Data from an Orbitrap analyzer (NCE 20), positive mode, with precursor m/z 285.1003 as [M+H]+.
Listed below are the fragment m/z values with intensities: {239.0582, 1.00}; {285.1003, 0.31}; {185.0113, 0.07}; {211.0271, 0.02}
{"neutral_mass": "284.0928", "precursor_ion": "C13H18ClN2O3+", "fragments": "239.0582 C11H12ClN2O2+, 185.0113 C7H6ClN2O2+", "neutral_losses": "C2H6O (ethanol) to 239.0582", "formula": "C13H17ClN2O3", "rdbe": "6", "groups": "carboxylic acid, pyridine, piperidine, aryl chloride", "smiles": "CCOC1CCCN(c2ncc(C(=O)O)cc2Cl)C1"}
